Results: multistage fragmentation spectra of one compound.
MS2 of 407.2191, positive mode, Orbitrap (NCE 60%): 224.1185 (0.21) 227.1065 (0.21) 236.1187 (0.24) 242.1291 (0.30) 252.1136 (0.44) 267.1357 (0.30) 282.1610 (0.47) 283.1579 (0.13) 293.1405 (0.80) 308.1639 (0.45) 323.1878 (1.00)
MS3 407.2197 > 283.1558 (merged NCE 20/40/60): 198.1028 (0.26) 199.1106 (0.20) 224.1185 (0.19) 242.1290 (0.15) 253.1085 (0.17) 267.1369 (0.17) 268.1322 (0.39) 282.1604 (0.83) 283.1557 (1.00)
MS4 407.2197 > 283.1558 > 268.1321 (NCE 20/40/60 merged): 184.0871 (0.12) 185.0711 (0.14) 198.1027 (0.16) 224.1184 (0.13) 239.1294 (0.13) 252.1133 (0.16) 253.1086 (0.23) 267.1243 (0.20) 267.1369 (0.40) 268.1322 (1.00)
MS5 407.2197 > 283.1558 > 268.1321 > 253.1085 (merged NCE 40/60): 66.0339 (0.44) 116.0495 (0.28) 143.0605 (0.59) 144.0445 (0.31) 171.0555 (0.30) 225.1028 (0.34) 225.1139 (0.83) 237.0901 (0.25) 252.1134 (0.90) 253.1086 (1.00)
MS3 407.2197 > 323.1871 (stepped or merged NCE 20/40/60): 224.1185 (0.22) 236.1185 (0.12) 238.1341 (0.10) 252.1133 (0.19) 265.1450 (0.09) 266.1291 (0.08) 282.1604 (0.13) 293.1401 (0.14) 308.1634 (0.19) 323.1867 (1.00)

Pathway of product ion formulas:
C22H27N6O2+ -(C6H8N2O)-> C16H19N4O+ -(CH3)-> C15H16N4O+ -(CH3)-> C14H13N4O+
C22H27N6O2+ -(C3H4N2O)-> C19H23N4O+
Adduct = [M+H]+
Formula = C22H26N6O2
Smiles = CCC(Nc1cc(C)nc2c(-c3ccc(OC)cc3C)c(C)nn12)c1nc(C)no1
Name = Verucerfont
